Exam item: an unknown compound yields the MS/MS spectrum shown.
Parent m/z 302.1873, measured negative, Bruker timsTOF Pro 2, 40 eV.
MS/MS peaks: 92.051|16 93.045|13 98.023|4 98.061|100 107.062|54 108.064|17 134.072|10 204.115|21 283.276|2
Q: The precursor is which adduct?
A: [M-H]-
Q: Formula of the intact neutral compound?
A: C17H25N3O2
Q: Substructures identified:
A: amide; alcohol; pyridine; pyrrolidine
Q: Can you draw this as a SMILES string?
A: O=C(CC1(O)CCCCC1)NC1CCN(c2ccccn2)C1
